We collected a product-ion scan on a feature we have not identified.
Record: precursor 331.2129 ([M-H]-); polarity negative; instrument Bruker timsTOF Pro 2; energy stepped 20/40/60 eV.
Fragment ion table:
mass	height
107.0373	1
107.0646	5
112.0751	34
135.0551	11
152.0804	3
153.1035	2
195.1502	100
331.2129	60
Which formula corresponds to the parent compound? C18H28N4O2. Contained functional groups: amide; piperidine; pyrazole. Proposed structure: c1(C)[nH]nc(C)c1CC(=O)N1CCCC(NC(=O)C2CCCC2)C1.
